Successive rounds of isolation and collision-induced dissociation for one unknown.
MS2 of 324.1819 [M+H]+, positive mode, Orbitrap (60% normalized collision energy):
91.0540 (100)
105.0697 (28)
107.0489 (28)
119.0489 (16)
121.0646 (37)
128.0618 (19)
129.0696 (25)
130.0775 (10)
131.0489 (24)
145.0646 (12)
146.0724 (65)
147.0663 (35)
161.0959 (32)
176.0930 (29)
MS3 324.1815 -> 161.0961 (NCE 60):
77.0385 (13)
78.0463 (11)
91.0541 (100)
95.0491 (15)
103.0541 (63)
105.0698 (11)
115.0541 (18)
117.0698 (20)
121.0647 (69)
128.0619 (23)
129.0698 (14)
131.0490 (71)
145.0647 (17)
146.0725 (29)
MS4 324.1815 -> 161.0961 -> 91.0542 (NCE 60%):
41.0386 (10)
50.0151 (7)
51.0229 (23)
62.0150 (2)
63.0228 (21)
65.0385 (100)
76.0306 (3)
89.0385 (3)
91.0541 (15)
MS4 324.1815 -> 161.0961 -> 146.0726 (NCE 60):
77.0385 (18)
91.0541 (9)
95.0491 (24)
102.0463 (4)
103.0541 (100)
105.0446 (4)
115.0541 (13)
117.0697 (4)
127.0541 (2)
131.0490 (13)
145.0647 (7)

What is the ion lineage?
C18H22N5O+ -(C7H9N5)-> C11H13O+ -(C4H6O)-> C7H7+
C18H22N5O+ -(C7H9N5)-> C11H13O+ -(CH3)-> C10H10O+
{"formula": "C18H21N5O", "smiles": "COc1cccc(C2CCCN2c2nc(C)nc3c2cnn3C)c1"}
